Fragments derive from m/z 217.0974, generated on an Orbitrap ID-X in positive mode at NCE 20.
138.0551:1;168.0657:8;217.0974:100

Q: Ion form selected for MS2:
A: [M+H]+
Q: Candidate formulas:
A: C12H12N2O2 (+1.1 ppm), C7H15F3N2S (-3.1 ppm), C9H16ClF3 (+4.0 ppm); 4 CHNOPSFCl formulas within 5 ppm
Q: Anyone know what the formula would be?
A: C12H12N2O2
Q: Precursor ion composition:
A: C12H13N2O2+
Q: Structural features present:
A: carboxylic acid; pyridine; imidazole
Q: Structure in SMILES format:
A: Cc1c(C(=O)O)ccc2cnc(C3CC3)n12
